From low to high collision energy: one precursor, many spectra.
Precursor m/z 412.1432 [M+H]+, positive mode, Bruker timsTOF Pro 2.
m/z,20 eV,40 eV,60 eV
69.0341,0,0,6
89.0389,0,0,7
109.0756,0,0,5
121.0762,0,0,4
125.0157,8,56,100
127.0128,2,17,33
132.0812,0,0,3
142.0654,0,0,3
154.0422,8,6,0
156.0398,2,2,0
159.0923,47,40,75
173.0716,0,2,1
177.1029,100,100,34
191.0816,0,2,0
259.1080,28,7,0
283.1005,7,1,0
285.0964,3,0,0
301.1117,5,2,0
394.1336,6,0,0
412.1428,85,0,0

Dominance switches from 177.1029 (C10H13N2O+) to 125.0157 (C7H6Cl+) across the collision energy range.
FORMULA: C22H22ClN3O3
SMILES: O=C(Nc1ccccc1N1CCCC1=O)C1CC(=O)N(Cc2ccccc2Cl)C1
